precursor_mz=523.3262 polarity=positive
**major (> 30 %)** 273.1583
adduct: [2M+Na]+
formula: C14H22N2O2
fragments: 273.1583 C14H22N2NaO2+
instrument: Bruker timsTOF Pro 2
collision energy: 20/40/60 eV combined
ccs: 224.9
